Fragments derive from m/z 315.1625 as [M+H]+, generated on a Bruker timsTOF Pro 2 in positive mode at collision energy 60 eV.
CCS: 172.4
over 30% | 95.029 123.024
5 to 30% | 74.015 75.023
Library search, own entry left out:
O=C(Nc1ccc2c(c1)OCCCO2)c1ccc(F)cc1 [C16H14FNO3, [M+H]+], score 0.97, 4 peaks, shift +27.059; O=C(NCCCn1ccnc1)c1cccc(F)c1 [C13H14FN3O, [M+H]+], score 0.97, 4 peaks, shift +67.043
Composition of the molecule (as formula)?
C17H19FN4O
Predicted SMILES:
O=C(c1cccc(F)c1)N1CCC(c2n[nH]c(C3CC3)n2)CC1
